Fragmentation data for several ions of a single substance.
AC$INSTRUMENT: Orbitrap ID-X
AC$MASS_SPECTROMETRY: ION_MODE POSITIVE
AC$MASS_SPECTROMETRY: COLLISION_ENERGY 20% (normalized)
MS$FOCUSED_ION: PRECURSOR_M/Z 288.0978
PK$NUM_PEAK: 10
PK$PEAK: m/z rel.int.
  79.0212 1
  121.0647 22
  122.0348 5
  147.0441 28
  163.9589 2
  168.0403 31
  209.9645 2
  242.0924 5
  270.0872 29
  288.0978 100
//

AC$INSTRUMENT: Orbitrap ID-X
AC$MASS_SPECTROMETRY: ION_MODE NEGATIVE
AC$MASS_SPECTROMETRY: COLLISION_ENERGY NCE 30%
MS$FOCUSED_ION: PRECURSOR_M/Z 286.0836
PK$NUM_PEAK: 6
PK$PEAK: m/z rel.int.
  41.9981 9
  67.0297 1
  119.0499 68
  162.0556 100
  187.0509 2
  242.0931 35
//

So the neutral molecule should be 287.0905 from 288.0978 as [M+H]+, 287.0909 from 286.0836 as [M-H]-.
Question: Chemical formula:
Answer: C14H13N3O4
Question: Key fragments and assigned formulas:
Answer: from the [M-H]- precursor, 242.0931 C13H12N3O2-, 162.0556 C9H8NO2-, 119.0499 C8H7O-, 41.9981 CNO-
Question: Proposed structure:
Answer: O=C(O)Cn1ccc(NC(=O)c2ccc3c(c2)CCO3)n1
